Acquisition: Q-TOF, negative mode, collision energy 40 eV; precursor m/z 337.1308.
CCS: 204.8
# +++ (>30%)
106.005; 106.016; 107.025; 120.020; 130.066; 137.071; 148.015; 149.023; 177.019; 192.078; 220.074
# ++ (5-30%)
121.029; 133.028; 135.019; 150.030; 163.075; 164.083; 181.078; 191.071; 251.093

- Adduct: [M-H]-
- Formula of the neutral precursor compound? C18H18N4O3
- Any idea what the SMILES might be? CCCn1nc(C(=O)Nc2cc(-c3ccc(C)cc3)no2)ccc1=O
